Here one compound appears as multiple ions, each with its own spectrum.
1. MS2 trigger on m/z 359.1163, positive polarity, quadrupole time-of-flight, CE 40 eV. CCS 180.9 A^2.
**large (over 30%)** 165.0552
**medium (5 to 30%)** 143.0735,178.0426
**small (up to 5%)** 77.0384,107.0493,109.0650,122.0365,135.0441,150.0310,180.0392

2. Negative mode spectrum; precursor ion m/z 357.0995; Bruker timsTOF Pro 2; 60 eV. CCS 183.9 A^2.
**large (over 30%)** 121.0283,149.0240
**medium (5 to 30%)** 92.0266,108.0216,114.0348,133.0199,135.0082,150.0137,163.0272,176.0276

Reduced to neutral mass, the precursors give 358.1090 from 359.1163 as [M+H]+; 358.1068 from 357.0995 as [M-H]-.
{"formula": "C19H19ClN2O3", "fragments": "from the [M-H]- precursor, 176.0276 C10H7ClN-, 149.0240 C8H5O3-, 121.0283 C7H5O2-, 114.0348 C8H4N-", "smiles": "COc1ccc(C(=O)NCCc2c[nH]c3c(Cl)cccc23)c(OC)c1"}
